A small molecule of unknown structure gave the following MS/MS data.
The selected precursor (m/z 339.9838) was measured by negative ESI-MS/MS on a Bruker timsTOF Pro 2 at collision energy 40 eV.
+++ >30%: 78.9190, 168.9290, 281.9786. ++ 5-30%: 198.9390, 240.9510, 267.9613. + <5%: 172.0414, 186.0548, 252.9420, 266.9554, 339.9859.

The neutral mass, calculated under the [M-H]- assumption, is 339.9838 + 1.0073 = 340.9911 Da.
Elemental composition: C13H12BrNO5, +3.5 ppm, RDBE 8.
Explaining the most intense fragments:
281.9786 C11H9BrNO3-, loss of C2H2O2
267.9613 C10H7BrNO3-, loss of C3H4O2
240.9510 C9H6BrO3-, loss of C4H5NO2
168.9290 C6H2BrO-, loss of C7H9NO4
78.9190 Br-, loss of C13H11NO5; bromide
Interpreted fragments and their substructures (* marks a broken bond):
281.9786 *CC(*)(C)NC(=O)c1cc(Br)c2c(c1)OCO2
267.9613 *C(*)(C)NC(=O)c1cc(Br)c2c(c1)OCO2
Taken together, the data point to CC1(NC(=O)c2cc(Br)c3c(c2)OCO3)CCOC1=O (C13H12BrNO5).
